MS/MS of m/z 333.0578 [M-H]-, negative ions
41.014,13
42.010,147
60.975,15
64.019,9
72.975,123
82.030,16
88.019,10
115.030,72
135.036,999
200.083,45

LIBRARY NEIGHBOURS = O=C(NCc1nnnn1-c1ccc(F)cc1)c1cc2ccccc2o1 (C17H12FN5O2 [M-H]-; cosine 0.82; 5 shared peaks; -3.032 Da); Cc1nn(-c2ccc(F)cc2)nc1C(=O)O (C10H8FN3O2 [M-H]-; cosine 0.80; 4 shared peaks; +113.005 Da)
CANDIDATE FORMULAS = C13H11FN6O2S (+0.8 ppm), C8H6F4N10O (-3.4 ppm), C14H13F3O6 (-4.0 ppm), C11H16FN4O3PS (-4.2 ppm); 52 CHNOPSFCl formulas within 5 ppm
FORMULA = C13H11FN6O2S
FRAGMENTS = 72.975 C2HOS-
SMILES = Cc1cc(NC(=O)CSc2nnnn2-c2ccccc2F)no1
INSTRUMENT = Orbitrap ID-X
COLLISION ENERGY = 60% (normalized)
